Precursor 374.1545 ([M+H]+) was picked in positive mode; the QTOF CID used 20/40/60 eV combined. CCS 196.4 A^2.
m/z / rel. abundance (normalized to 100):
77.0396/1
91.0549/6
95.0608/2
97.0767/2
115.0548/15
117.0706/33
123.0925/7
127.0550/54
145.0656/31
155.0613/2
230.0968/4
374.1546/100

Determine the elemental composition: C19H23N3O3S
Structure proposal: c1c(C2CS(=O)(=O)CCN2C(=O)C2CC2c2ccccc2)cnn1CC
